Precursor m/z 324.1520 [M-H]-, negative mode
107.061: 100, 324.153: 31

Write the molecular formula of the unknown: C19H20FN3O. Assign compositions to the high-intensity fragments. 107.061 C6H7N2-. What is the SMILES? c1cc(NC(=O)N2CCC(=Cc3ccccc3F)CC2)cc(C)n1. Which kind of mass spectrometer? Bruker timsTOF Pro 2. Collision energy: 20 eV. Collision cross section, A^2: 187.9.
